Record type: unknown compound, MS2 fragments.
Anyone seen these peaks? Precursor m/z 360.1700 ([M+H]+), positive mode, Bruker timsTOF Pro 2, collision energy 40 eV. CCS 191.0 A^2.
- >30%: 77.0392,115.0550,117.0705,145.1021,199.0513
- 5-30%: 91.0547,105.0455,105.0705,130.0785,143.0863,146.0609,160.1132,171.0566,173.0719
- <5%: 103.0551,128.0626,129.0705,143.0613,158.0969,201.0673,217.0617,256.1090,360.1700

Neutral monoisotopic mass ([M+H]+): 360.1700 - 1.0073 = 359.1627 Da
Candidates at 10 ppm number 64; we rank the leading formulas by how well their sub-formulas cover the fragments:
C22H21N3O2 -1.8 ppm, 99%
C19H22FN3O3 -5.0 ppm, 99%
C14H23ClFN7O -2.6 ppm, 98%
Fragment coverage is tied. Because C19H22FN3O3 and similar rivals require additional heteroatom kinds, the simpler C22H21N3O2 is chosen (-1.8 ppm; RDBE 14).
Product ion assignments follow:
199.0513 C11H7N2O2+, loss of C11H15N
171.0566 C10H7N2O+, loss of C12H15NO
145.1021 C11H13+, loss of C11H9N3O2
130.0785 C10H10+, loss of C12H12N3O2
117.0705 C9H9+, loss of C13H13N3O2
115.0550 C9H7+, loss of C13H15N3O2
105.0705 C8H9+, loss of C14H13N3O2
91.0547 C7H7+, loss of C15H15N3O2; benzyl/tropylium
77.0392 C6H5+, loss of C16H17N3O2; phenyl
Correct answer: CCC1Cc2ccccc2CN1C(=O)c1ccc(=O)n(-c2ccccc2)n1 with formula C22H21N3O2
